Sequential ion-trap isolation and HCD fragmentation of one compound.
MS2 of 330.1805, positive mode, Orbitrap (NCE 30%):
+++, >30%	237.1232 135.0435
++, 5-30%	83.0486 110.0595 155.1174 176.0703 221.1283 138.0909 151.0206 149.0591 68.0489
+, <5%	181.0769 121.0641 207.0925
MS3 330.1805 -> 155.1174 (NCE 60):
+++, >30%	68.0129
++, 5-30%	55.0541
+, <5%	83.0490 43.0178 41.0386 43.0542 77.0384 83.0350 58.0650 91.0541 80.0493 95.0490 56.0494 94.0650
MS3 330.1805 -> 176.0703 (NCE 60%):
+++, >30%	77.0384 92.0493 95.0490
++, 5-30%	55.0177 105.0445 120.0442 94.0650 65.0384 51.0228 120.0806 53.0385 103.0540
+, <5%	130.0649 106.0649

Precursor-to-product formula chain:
C18H24N3O3+ -(C10H9NO2)-> C8H15N2O+
C18H24N3O3+ -(C8H14N2O)-> C10H10NO2+
Anyone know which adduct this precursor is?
[M+H]+
So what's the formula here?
C18H23N3O3
Proposed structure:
CC1(C)CC(=O)CC(=NNC(=O)CCC(=O)Nc2ccccc2)C1
